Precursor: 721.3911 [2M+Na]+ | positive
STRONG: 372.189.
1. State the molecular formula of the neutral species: C18H27N3O4
2. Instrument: Bruker timsTOF Pro 2
3. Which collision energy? 20/40/60 eV combined
4. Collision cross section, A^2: 271.0
